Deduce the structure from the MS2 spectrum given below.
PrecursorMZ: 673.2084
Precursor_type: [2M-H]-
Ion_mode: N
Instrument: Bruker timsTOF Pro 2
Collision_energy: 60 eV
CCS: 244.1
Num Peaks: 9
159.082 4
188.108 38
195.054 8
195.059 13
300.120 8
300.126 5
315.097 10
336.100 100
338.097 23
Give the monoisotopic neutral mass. 337.1081. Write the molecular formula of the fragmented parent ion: C34H39Cl2N2O8-. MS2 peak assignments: 336.100 C17H19ClNO4-, 300.126 C17H18NO4-, 195.059 C11H12ClO-, 188.108 C12H14NO-, 159.082 C11H11O-. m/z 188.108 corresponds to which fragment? C12H14NO-. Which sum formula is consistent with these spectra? C17H20ClNO4. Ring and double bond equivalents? 8. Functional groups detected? carboxylic acid, amide, benzene ring, aryl chloride. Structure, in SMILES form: O=C(O)C1CC1C(=O)NCC1(c2ccccc2Cl)CCOCC1.
